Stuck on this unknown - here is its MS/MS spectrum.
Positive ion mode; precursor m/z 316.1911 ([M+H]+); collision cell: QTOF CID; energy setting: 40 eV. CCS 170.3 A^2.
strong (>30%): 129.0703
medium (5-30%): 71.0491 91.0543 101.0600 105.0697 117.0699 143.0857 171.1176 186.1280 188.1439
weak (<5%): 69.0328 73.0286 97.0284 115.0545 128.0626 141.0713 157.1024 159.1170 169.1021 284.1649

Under [M+H]+, neutral M equals 316.1911 - 1.0073 = 315.1838 Da.
Neutral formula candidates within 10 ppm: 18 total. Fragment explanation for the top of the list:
C19H25NO3 +1.2 ppm, 98%
C9H23F2N7O3 +2.5 ppm, 80%
C17H22FN5 -6.7 ppm, 86%
C15H21N7O +9.7 ppm, 89%
Most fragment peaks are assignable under C19H25NO3, so it is kept (+1.2 ppm, RDBE 8).
Given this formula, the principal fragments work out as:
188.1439 C13H18N+, loss of C6H8O3
186.1280 C13H16N+, loss of C6H10O3
171.1176 C13H15+, loss of C6H11NO3
143.0857 C11H11+, loss of C8H15NO3
129.0703 C10H9+, loss of C9H17NO3
117.0699 C9H9+, loss of C10H17NO3
101.0600 C5H9O2+, loss of C14H17NO
91.0543 C7H7+, loss of C12H19NO3; benzyl/tropylium
71.0491 C4H7O+, loss of C15H19NO2
Best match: COC1(C(=O)N2Cc3ccccc3C3(CCCC3)C2)CCOC1 [C19H25NO3]
